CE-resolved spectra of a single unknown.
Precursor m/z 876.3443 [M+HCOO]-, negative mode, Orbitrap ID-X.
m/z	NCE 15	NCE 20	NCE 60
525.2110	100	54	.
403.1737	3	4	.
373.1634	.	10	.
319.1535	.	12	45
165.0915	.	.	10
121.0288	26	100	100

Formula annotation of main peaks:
525.2110 C29H33O9-; 319.1535 C18H23O5-
State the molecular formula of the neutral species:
C45H53NO14
Resolved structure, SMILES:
c1(C(NC(=O)C(C)=CC)C(O)C(=O)OC2CC3(O)C(OC(=O)c4ccccc4)C4C5(OC(C)=O)COC5CC(O)C4(C)C(=O)C(OC(C)=O)C(=C2C)C3(C)C)ccccc1
Structure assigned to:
Cephalomannine
